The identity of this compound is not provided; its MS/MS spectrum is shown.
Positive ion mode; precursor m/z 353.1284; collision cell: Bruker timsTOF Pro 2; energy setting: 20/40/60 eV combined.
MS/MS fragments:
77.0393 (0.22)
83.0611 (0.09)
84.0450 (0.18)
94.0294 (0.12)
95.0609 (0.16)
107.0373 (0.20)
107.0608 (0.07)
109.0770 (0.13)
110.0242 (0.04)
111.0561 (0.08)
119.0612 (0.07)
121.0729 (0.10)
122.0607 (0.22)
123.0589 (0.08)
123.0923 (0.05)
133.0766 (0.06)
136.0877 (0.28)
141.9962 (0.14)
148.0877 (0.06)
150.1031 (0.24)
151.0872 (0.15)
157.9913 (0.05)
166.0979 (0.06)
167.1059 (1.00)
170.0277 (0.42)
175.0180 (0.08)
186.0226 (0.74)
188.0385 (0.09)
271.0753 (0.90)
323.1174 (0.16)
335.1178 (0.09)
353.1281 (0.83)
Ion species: [M+H]+. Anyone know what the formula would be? C15H20N4O4S. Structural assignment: CCOc1ccc(S(=O)(=O)NC2CCOC2c2cnn(C)c2)cn1. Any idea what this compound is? 6-ethoxy-N-[(2R,3S)-2-(1-methyl-1H-pyrazol-4-yl)oxolan-3-yl]pyridine-3-sulfonamide.
